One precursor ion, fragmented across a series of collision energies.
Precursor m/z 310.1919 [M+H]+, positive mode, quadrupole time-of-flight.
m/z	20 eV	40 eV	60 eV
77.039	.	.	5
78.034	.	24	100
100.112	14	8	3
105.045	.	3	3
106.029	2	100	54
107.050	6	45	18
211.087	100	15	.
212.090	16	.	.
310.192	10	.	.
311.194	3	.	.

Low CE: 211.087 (C13H11N2O+) most intense. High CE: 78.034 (C5H4N+) most intense.
{"fragments": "211.087 C13H11N2O+; 106.029 C6H4NO+; 100.112 C6H14N+; 78.034 C5H4N+", "formula": "C19H23N3O", "smiles": "CC1CCCCN1Cc1ccc(NC(=O)c2ccncc2)cc1"}
